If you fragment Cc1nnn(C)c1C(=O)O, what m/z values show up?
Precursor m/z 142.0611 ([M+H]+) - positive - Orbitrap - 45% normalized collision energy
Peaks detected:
41.038		6.3
42.034		100.0
54.034		9.4
55.041		6.8
56.049		3.8
57.044		47.3
58.028		8.2
68.049		30.0
83.012		5.4
83.024		4.8
98.071		67.3
142.061		54.5
